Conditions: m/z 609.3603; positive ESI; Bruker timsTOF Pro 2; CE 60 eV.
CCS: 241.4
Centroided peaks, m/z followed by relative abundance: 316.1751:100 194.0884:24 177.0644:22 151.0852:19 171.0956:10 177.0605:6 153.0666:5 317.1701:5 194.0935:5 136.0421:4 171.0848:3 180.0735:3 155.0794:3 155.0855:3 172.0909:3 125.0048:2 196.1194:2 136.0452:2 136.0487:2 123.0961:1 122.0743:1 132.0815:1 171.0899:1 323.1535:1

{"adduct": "[2M+Na]+", "neutral_mass": "293.1852", "precursor_ion": "C28H46N10NaO4+", "fragments": "316.1751 C14H23N5NaO2+; 177.0644 C7H10N2NaO2+; 153.0666 C7H9N2O2+; 151.0852 C6H12N2NaO+", "formula": "C14H23N5O2", "rdbe": "6", "smiles": "CCn1cc(C(C)NC(=O)NC2CCCN(C)C2=O)cn1", "name": "3-[1-(1-ethyl-1H-pyrazol-4-yl)ethyl]-1-(1-methyl-2-oxopiperidin-3-yl)urea"}
